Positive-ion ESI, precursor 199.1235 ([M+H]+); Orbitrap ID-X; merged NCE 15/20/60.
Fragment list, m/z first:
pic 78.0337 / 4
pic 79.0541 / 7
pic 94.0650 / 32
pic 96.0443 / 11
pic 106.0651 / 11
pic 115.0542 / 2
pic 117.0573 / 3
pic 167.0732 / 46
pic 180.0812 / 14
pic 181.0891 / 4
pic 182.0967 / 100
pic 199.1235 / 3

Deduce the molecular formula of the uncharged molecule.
C13H14N2
Elucidated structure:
NC(Cc1ccccn1)c1ccccc1
So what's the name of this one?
Lanicemine
